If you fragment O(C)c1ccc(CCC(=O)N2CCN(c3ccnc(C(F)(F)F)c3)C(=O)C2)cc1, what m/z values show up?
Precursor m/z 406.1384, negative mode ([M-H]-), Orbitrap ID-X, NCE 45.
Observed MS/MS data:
406.138 0.052 C20H19F3N3O3-
390.106 0.051 C19H15F3N3O3-
228.074 0.078 C10H9F3N3-
218.081 0.068 C12H12NO3-
202.050 0.055 C11H8NO3-
187.048 0.689 C8H6F3N2-
179.070 0.125
161.032 1.000 C6H4F3N2-
160.037 0.053 C7H5F3N-
106.042 0.049
98.024 0.065 C4H4NO2-
96.008 0.074 C4H2NO2-
